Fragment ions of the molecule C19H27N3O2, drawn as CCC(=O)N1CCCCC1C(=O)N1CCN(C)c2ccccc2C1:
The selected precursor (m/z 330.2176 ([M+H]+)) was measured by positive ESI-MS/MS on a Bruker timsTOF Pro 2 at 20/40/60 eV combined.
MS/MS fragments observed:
Tall (above 30% of base peak): 84.0809 [C5H10N+],140.1076 [C8H14NO+],168.1034 [C9H14NO2+].
